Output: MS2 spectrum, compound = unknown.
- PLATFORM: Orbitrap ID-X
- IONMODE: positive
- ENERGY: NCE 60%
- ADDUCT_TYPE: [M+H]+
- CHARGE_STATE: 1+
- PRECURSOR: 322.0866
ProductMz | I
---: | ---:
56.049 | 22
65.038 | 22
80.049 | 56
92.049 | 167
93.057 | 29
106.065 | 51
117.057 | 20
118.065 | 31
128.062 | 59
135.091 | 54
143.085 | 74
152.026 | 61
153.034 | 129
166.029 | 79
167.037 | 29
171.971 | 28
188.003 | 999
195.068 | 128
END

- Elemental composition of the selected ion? C16H18Cl2N3+
- m/z 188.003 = C8H8Cl2N+
- The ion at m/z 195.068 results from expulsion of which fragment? C6H6ClN
- what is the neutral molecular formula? C16H17Cl2N3
- List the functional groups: tertiary amine; aniline nitrogen; benzene ring; pyridine; piperazine; aryl chloride
- SMILES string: Clc1cccc(N2CCN(Cc3ccncc3)CC2)c1Cl
